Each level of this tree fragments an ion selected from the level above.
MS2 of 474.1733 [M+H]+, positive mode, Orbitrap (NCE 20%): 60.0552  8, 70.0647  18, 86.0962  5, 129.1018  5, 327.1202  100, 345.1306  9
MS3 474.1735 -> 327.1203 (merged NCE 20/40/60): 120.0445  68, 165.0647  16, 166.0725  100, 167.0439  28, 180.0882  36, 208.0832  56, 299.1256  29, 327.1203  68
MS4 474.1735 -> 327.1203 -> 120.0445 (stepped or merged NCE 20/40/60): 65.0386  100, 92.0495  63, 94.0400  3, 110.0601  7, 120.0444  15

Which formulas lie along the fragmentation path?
C20H24N7O7+ -(C5H9NO4)-> C15H15N6O3+ -(C8H9N5O2)-> C7H6NO+
1. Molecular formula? C20H23N7O7
2. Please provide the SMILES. Nc1nc(=O)c2c([nH]1)NCC(CNc1ccc(C(=O)NC(CCC(=O)O)C(=O)O)cc1)N2C=O
3. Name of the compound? Calcium levofolinate
4. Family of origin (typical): Hominidae
